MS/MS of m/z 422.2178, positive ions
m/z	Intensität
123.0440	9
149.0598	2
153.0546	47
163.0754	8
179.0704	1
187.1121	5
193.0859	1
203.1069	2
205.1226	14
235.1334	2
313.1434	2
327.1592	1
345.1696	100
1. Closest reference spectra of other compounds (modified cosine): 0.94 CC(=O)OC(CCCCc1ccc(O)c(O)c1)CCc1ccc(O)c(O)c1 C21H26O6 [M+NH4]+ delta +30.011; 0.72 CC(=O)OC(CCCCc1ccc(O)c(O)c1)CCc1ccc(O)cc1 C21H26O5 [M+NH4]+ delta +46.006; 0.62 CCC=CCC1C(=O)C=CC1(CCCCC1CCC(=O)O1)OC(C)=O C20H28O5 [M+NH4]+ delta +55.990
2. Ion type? [M+NH4]+
3. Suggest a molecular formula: C22H28O7
4. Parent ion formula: C22H32NO7+
5. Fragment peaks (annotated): 345.1696 C20H25O5+; 205.1226 C13H17O2+; 163.0754 C10H11O2+; 153.0546 C8H9O3+; 123.0440 C7H7O2+
6. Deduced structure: COc1cc(CCC(CCCCc2ccc(O)c(O)c2)OC(C)=O)cc(O)c1O
7. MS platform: Orbitrap ID-X
8. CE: NCE 20
